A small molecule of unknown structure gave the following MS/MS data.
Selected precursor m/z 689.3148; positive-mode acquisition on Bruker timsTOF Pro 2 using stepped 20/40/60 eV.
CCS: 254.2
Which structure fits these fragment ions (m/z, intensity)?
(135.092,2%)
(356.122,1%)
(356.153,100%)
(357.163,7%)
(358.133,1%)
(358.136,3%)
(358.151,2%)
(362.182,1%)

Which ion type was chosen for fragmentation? [2M+Na]+. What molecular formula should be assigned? C16H23N5OS. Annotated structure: Cc1nc(C2CCCN(C(=O)CCCn3cncn3)C2)sc1C. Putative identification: 1-[3-(4,5-dimethyl-1,3-thiazol-2-yl)piperidin-1-yl]-4-(1H-1,2,4-triazol-1-yl)butan-1-one.
